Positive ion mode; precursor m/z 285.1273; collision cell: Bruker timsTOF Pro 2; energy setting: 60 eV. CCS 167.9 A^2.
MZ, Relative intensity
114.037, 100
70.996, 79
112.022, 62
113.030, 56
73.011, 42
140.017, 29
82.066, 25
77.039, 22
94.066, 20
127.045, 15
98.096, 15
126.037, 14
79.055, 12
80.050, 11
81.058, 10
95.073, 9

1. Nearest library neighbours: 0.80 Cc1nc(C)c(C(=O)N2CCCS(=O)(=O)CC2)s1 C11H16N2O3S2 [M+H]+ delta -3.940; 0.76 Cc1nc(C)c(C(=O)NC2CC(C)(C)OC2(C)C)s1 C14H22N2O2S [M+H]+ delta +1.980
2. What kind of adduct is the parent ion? [M+H]+
3. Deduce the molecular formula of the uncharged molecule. C13H20N2O3S
4. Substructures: amide; alcohol; thiazole
5. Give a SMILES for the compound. Cc1nc(C)c(C(=O)N(C)CC2(O)CCOCC2)s1
